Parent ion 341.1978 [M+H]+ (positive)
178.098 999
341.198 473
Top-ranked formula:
C19H24N4O2
Note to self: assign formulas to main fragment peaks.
178.098 C9H12N3O+
Translate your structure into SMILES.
Cc1cc(C)c(NC(=O)CN2CCc3c(ncn(C)c3=O)C2)c(C)c1
Instrument:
Bruker timsTOF Pro 2
Which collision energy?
20 eV
CCS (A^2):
187.0
